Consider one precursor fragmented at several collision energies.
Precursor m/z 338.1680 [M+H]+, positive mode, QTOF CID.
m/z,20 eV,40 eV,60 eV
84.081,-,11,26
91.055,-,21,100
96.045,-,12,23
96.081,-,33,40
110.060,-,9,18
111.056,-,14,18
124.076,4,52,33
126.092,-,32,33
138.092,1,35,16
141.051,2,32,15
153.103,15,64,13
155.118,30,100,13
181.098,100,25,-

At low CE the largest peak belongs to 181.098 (C9H13N2O2+); by high CE, 91.055 (C7H7+) is largest.
1. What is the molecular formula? C17H21F2N3O2
2. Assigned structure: CN1CC2C(CCCN2C(=O)NC(c2ccccc2)C(F)F)C1=O
